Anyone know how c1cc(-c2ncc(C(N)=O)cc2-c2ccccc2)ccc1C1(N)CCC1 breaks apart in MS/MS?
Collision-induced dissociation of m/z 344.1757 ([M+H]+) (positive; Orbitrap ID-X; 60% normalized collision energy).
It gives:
mass/charge:
42.034 44.050 72.081 100.112 146.096 154.065 181.076 230.096 232.112 254.096 256.112 275.118 297.102 298.110 299.118 316.144
rel_int:
23 16 27 87 9 8 13 10 16 11 6 100 9 6 46 25
ion:
[C2H4N+] [C2H6N+] [C4H10N+] - [C10H12N+] [C11H8N+] [C12H9N2+] [C17H12N+] [C17H14N+] [C19H12N+] [C19H14N+] [C18H15N2O+] [C20H13N2O+] [C20H14N2O+] [C20H15N2O+] [C20H18N3O+]
